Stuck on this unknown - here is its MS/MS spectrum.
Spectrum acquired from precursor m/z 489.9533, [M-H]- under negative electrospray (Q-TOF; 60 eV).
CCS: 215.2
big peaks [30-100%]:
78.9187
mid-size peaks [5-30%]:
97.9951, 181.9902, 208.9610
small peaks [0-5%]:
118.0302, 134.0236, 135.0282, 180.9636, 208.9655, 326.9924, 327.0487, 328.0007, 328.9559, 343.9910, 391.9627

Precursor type [M-H]-; M(neutral) = 489.9533 + 1.0073 = 490.9606 Da.
The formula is C19H14BrN3O4S2 (-0.7 ppm, RDBE 14).
So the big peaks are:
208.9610 C9H6BrO-, loss of C10H7N3O3S2
181.9902 C7H4NO3S-, loss of C12H9BrN2OS
97.9951 C3H2N2S-, loss of C16H11BrNO4S
78.9187 Br-, loss of C19H13N3O4S2; bromide
The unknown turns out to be 5-bromo-3-methyl-N-{4-[(1,3-thiazol-2-yl)sulfamoyl]phenyl}-1-benzofuran-2-carboxamide; its formula is C19H14BrN3O4S2 and its SMILES is O=C(Nc1ccc(S(=O)(=O)Nc2nccs2)cc1)c1oc2ccc(Br)cc2c1C.
